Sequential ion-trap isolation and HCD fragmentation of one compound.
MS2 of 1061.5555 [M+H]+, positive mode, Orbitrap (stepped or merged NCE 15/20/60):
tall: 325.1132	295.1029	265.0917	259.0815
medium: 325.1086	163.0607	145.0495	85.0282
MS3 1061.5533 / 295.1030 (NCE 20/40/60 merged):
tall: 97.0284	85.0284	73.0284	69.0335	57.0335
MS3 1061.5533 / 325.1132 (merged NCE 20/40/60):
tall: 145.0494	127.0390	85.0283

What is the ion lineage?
C52H85O22+, minus C41H66O13 gives C11H19O9+
C52H85O22+, minus C40H64O12 gives C12H21O10+
Q: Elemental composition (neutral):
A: C52H84O22
Q: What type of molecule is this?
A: Prenol lipids / Terpene glycosides
Q: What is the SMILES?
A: CC1(C)CCC2(C(=O)O)C(O)CC3(C)C(=CCC4C5(C)CCC(OC6OC(COC7OCC(O)C(O)C7OC7OCC(O)C(O)C7O)C(O)C(O)C6OC6OC(CO)C(O)C(O)C6O)C(C)(C)C5CCC43C)C2C1
